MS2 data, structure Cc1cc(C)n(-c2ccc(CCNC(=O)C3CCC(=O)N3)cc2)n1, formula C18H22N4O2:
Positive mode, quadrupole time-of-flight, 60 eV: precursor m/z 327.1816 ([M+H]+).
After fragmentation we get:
199.123(721), 186.115(424), 185.108(442), 184.099(304), 183.092(182), 171.092(443), 169.085(340), 168.081(320), 159.093(447), 158.095(353), 157.086(241), 154.066(179), 144.080(744), 143.073(999), 142.066(152), 130.066(469), 116.060(184), 115.055(190), 91.055(227), 84.045(383)
Ion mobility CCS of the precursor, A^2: 171.7
